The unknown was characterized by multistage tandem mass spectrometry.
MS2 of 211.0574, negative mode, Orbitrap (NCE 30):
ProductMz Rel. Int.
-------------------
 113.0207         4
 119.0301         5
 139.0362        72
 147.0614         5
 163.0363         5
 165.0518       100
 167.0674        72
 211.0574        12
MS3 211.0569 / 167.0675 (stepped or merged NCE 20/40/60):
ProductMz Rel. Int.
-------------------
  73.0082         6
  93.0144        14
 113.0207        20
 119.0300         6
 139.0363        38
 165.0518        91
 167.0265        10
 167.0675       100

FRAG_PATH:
C11H9F2O2-, minus CO2 gives C10H9F2-
Adduct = [M-H]-
Formula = C11H10F2O2
Smiles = CC1(c2ccc(F)c(F)c2)CC1C(=O)O
